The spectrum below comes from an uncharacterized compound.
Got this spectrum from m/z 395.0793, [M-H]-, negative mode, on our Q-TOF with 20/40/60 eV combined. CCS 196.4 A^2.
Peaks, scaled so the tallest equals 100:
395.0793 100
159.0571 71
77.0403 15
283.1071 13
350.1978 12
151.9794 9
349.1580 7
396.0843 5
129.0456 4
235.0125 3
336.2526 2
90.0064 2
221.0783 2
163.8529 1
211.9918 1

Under [M-H]-, neutral M equals 395.0793 + 1.0073 = 396.0866 Da.
215 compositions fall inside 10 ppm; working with C17H15F3N4O2S (-0.5 ppm; RDBE 11).
Formulas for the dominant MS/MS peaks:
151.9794 C4HF3NS-, loss of C13H13N3O2
129.0456 C8H5N2-, loss of C9H9F3N2O2S
Product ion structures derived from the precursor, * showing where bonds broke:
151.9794 *c1nc(C(F)(F)F)cs1
ID: C(C)C(NC(=O)Cn1c(=O)cnc2ccccc21)c1nc(C(F)(F)F)cs1  FORMULA: C17H15F3N4O2S
